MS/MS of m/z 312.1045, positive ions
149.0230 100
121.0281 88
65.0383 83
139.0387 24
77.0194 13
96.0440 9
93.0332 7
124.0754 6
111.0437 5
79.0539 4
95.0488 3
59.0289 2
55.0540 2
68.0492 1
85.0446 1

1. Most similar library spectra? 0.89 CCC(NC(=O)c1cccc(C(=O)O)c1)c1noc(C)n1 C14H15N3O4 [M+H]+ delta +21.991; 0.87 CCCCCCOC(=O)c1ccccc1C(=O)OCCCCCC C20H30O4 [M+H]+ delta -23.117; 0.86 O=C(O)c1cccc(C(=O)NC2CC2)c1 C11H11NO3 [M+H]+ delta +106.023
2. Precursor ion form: [M+H]+
3. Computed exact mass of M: 311.0969
4. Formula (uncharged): C15H15F2NO4
5. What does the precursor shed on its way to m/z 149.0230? C7H11F2NO
6. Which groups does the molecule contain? carboxylic acid, amide, benzene ring
7. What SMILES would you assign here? O=C(O)c1cccc(C(=O)NCC23OCCCC2C3(F)F)c1
8. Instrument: Orbitrap ID-X
9. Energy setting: NCE 60%
